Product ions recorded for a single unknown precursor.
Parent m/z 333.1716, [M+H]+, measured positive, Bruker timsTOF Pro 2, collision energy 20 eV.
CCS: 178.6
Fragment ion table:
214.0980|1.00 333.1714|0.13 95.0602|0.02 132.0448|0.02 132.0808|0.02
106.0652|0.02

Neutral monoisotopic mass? 332.1637. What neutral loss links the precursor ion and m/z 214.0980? C8H9N. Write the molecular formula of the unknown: C20H20N4O. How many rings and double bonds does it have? 13. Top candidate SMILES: c1cccc(CN2CCc3ccccc32)c1NC(=O)c1cc(C)n[nH]1.
